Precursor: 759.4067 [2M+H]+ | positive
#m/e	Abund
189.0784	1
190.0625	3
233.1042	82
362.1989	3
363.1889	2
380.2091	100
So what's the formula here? C21H25N5O2
Which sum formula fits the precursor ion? C42H51N10O4+
Fragmentation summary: 380.2091 C21H26N5O2+; 362.1989 C21H24N5O+; 233.1042 C11H13N4O2+
SMILES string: CCc1ccc(C2CNCCN2C(=O)c2nc(-c3cnn(C)c3)oc2C)cc1
MS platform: Bruker timsTOF Pro 2
Energy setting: stepped 20/40/60 eV
Collision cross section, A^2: 286.4
